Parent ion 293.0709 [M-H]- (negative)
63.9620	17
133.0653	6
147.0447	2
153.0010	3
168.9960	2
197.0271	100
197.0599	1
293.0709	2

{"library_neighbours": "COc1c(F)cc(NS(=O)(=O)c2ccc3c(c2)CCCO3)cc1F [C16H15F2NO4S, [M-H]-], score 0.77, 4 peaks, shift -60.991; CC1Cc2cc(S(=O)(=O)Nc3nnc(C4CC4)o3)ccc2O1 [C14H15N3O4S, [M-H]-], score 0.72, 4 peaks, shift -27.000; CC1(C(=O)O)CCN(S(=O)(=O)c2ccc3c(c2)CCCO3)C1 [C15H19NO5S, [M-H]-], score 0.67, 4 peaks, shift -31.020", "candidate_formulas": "C8H18F3N2O2PS (+1.0 ppm), C12H14N4O3S (-1.6 ppm), C12H20ClO4P (-2.0 ppm), C12H11F5N2O (-3.3 ppm), C20H10N2O (-3.9 ppm); 25 CHNOPSFCl formulas within 5 ppm", "formula": "C12H14N4O3S", "fragments": "197.0271 C9H9O3S-; 153.0010 C7H5O2S-; 133.0653 C9H9O-; 63.9620 O2S-", "smiles": "Cn1nncc1NS(=O)(=O)c1ccc2c(c1)CCCO2", "instrument": "Orbitrap ID-X", "collision_energy": "NCE 45"}
